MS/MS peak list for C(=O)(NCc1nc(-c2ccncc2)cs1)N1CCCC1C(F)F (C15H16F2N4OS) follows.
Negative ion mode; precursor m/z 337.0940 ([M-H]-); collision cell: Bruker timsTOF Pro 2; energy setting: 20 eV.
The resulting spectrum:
m/z 134.007:5 161.018:38 216.024:100 297.082:16 317.088:14 337.095:7
Collision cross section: 180.8
